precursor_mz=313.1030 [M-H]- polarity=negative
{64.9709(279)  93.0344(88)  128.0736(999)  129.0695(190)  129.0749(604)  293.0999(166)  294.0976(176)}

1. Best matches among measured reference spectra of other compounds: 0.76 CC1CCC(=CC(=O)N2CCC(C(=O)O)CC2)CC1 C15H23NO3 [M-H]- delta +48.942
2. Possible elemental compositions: C14H19FN2O3S (+0.7 ppm), C9H20ClFN6OS (+3.5 ppm), C14H16F2N2O4 (+7.8 ppm), C11H23FN2O3S2 (-10.0 ppm); 53 CHNOPSFCl formulas within 10 ppm
3. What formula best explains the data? C14H19FN2O3S
4. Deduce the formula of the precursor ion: C14H18FN2O3S-
5. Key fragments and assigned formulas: 64.9709 HO2S-
6. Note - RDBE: 6
7. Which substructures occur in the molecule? amide, sulfonamide, benzene ring, aryl fluoride
8. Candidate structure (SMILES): CC(=O)Nc1cc(S(=O)(=O)NC2CCCC2C)ccc1F
9. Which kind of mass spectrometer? Bruker timsTOF Pro 2
10. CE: 40 eV
11. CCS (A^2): 178.3
